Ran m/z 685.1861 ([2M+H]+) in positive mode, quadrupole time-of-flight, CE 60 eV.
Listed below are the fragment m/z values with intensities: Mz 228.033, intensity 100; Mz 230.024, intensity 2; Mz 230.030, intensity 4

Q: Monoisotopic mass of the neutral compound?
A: 342.0886
Q: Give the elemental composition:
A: C14H18N2O6S
Q: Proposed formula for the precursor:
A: C28H37N4O12S2+
Q: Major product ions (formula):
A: 228.033 C9H10NO4S+
Q: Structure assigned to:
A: 2-{N-cyclopropyl-1-[4-methoxy-3-(methylsulfamoyl)phenyl]formamido}acetic acid
Q: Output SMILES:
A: CNS(=O)(=O)c1cc(C(=O)N(CC(=O)O)C2CC2)ccc1OC
